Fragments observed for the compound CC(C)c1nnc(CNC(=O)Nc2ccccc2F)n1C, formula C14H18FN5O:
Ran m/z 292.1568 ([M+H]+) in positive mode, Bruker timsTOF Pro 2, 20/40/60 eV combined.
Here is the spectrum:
MAJOR (>30%): 138.1031, 155.1296, 181.1087, 292.1573
MODERATE (5-30%): 84.0806, 94.0653, 95.0728, 110.0714, 111.0792, 126.1031
MINOR (<5%): 108.0810, 110.0404
CCS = 170.1
